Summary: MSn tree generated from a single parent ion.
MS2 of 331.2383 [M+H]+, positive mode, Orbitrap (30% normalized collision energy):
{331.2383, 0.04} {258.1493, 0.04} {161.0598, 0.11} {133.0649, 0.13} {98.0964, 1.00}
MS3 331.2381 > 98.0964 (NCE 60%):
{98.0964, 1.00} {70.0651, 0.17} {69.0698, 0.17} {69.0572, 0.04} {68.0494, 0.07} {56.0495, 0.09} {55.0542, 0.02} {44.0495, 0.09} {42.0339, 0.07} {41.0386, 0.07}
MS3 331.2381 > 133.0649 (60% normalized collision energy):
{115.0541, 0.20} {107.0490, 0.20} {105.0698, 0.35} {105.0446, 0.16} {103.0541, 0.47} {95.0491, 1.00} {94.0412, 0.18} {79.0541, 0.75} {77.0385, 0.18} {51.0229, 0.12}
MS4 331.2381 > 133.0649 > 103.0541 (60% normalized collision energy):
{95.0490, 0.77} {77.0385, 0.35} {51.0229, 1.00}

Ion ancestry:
C20H31N2O2+ -(C14H19NO2)-> C6H12N+
C20H31N2O2+ -(C11H22N2O)-> C9H9O+ -(CH2O)-> C8H7+
{"formula": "C20H30N2O2", "smiles": "c1cc(O)cc(C2CC2C(=O)N2CCC(CN(CC)CC)CC2)c1"}
